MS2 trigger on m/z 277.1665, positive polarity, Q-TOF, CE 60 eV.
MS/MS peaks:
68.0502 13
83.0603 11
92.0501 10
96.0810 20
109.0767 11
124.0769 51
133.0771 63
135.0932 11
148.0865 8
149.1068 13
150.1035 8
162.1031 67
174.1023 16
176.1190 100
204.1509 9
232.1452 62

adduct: [M+H]+
formula: C14H20N4O2
smiles: c1(N2CCCC(O)(C(N)=O)C2)cc(C)nc(C2CC2)n1
